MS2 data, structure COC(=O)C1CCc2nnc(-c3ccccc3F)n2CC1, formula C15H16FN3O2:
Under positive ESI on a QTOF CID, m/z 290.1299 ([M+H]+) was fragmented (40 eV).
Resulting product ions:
m/z: 122.0408 176.0628 190.0785 202.0782 214.0786 215.0855 230.1099 290.1310
rel_int: 0.15 0.19 0.07 0.08 0.08 0.05 1.00 0.12
ann: - [C9H7FN3+] [C10H9FN3+] [C11H9FN3+] [C12H9FN3+] - [C13H13FN3+] [C15H17FN3O2+]
